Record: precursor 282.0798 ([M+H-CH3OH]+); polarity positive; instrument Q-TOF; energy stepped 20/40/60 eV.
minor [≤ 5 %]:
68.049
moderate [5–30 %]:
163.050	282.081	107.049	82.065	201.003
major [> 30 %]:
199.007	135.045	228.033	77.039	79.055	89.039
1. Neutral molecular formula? C14H19NO5S
2. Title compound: 2-{4-[(4-methoxypiperidin-1-yl)sulfonyl]phenyl}acetic acid
3. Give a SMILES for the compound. COC1CCN(S(=O)(=O)c2ccc(CC(=O)O)cc2)CC1
